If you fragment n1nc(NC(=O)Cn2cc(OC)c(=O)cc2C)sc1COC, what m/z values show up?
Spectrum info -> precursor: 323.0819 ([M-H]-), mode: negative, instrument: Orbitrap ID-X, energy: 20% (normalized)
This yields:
[
57.9755, 9
144.0238, 76
145.0079, 8
178.0512, 29
220.0731, 5
265.0771, 9
323.0829, 100
]
